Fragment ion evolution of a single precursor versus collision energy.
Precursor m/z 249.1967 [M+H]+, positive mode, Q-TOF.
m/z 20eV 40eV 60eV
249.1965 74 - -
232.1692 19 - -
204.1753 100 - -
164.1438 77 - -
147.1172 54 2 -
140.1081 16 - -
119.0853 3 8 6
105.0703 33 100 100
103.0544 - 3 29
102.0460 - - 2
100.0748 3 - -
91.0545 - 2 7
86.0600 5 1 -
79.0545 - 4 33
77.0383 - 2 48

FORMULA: C15H24N2O
SMILES: Cc1ccccc1C(C)(C)CNC(=O)C(C)(C)N
